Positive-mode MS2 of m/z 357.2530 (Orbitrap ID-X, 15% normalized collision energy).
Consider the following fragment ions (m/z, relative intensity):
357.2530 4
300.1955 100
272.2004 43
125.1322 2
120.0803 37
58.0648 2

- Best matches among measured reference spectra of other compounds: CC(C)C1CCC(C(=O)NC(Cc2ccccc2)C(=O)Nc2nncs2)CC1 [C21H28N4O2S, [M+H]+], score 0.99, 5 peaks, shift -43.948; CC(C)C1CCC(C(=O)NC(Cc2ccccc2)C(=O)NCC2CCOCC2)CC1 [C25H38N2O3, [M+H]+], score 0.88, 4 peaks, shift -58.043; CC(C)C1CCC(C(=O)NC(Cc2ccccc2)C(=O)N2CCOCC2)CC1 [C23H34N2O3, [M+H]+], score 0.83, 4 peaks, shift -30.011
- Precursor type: [M+H]+
- Suggest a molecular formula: C22H32N2O2
- Write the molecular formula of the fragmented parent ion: C22H33N2O2+
- Which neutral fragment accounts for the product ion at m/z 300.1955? C3H7N
- What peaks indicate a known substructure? 120.0803 = phenylalanine immonium
- Top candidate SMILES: CC(C)C1CCC(C(=O)NC(Cc2ccccc2)C(=O)NC2CC2)CC1
